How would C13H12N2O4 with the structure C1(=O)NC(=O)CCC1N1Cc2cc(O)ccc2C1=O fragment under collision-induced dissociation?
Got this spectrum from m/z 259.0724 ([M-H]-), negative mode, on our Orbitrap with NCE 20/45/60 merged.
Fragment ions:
```
> 132.0451 6 C8H6NO-
> 146.0243 24 C8H4NO2-
> 147.0322 4 C8H5NO2-
> 148.0400 55 C8H6NO2-
> 160.0398 17 C9H6NO2-
> 188.0707 4 C11H10NO2-
> 216.0659 10 C12H10NO3-
> 259.0712 100 C13H11N2O4-
```
